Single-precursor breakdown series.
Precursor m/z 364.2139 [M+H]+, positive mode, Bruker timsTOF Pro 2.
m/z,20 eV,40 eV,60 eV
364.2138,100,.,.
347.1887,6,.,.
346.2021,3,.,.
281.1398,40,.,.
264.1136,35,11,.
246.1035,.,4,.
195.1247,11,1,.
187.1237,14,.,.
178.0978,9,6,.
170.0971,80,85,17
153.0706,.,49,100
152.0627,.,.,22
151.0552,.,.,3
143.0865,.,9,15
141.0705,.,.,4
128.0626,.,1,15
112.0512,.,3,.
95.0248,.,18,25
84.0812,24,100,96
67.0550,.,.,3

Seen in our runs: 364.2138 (C21H26N5O+) tops the low-energy scan, 153.0706 (C12H9+) tops the high-energy scan.
{"fragments": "281.1398 C16H17N4O+, 264.1136 C16H14N3O+, 195.1247 C9H15N4O+, 187.1237 C12H15N2+, 170.0971 C12H12N+, 153.0706 C12H9+, 152.0627 C12H8+, 143.0865 C11H11+", "formula": "C21H25N5O", "smiles": "c12ccccc1ccc(C(CN)NC(=O)c1ccn(C3CCCNC3)n1)c2", "name": "N-[2-amino-1-(naphthalen-2-yl)ethyl]-1-(piperidin-3-yl)-1H-pyrazole-3-carboxamide"}
